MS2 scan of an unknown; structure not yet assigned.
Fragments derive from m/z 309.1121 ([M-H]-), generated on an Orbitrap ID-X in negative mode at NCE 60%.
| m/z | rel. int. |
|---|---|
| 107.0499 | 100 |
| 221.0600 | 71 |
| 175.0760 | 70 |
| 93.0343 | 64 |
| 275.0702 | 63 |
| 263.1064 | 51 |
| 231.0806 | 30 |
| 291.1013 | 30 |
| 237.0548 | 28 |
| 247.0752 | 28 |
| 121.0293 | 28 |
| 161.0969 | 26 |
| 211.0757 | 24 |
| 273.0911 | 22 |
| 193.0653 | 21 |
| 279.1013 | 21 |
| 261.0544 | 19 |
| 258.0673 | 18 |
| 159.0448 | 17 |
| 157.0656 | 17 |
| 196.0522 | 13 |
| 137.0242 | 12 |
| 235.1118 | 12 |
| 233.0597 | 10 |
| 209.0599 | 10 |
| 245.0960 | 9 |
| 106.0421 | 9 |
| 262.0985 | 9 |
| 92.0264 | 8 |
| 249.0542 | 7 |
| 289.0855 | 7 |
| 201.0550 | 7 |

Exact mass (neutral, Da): 310.1205
Which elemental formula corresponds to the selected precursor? C19H17O4-
Interpreted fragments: 221.0600 C15H9O2-; 175.0760 C11H11O2-; 107.0499 C7H7O-
Any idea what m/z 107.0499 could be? C7H7O-
Proposed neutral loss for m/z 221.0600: C4H8O2
Which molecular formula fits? C19H18O4
In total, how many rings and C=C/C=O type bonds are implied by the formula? 11
Class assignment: Phenanthrenes and derivatives / Phenanthrols
Please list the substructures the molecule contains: ketone, phenol, alcohol, benzene ring
Annotated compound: 1,7,8-trihydroxy-3-methyl-2,3,4,7-tetrahydro-1H-benzo[a]anthracen-12-one
SMILES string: CC1Cc2ccc3c(c2C(O)C1)C(=O)c1cccc(O)c1C3O
